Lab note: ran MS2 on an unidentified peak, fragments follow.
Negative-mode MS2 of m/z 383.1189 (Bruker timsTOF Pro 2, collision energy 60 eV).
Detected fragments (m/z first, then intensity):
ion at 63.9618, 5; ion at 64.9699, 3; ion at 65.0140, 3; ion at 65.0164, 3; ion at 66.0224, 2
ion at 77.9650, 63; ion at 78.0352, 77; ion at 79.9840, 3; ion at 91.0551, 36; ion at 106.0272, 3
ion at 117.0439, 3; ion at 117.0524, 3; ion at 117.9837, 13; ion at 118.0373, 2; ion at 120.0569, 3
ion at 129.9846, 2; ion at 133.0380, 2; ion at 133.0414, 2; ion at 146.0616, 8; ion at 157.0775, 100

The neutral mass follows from [M-H]- as 383.1189 + 1.0073 = 384.1262 Da.
There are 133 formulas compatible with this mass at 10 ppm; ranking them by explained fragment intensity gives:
C11H22ClFN8O2S +0.7 ppm, 100%
C16H21FN4O4S -1.5 ppm, 100%
C19H20N4O3S +1.5 ppm, 98%
Tied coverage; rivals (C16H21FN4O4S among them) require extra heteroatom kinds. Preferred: C19H20N4O3S, +1.5 ppm, RDBE 12.
Subformula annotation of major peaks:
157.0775 C10H9N2-, loss of C9H10N2O3S
146.0616 C9H8NO-, loss of C10H11N3O2S
91.0551 C7H7-, loss of C12H12N4O3S
78.0352 C5H4N-, loss of C14H15N3O3S
77.9650 NO2S-, loss of C19H19N3O
Our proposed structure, O=S(=O)(NC1CCOC1c1cccnc1)c1cnn(Cc2ccccc2)c1, matches the formula C19H20N4O3S.
Stereochemistry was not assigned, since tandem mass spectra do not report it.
